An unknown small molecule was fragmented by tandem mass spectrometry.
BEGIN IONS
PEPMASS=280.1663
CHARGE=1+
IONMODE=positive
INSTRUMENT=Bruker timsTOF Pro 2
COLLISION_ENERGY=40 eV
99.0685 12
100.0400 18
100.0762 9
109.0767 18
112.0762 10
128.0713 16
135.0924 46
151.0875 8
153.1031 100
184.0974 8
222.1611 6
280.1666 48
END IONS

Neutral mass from [M+H]+: 280.1663 - 1.0073 = 279.1590 Da.
Candidates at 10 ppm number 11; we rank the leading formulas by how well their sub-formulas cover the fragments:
C14H21N3O3 +2.6 ppm, 100%
C8H22N7O2P +6.3 ppm, 76%
C11H22FN3O4 -1.5 ppm, 26%
C14H21N3O3 accounts for the largest share of fragment intensity and is selected (+2.6 ppm, RDBE 6).
Explaining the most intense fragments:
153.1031 C8H13N2O+, loss of C6H9NO2
135.0924 C8H11N2+, loss of C6H11NO3
128.0713 C6H10NO2+, loss of C8H12N2O
109.0767 C6H9N2+, loss of C8H13NO3
100.0400 C4H6NO2+, loss of C10H16N2O
Substructures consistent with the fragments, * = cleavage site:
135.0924 *CC(*)Cn1nc(C)cc1C
109.0767 *Cn1nc(C)cc1C
100.0400 *N(*)C1CCOC1=O
So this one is 3-{2-[(3,5-dimethyl-1H-pyrazol-1-yl)methyl]morpholin-4-yl}oxolan-2-one, C14H21N3O3, with SMILES Cc1cc(C)n(CC2CN(C3CCOC3=O)CCO2)n1.
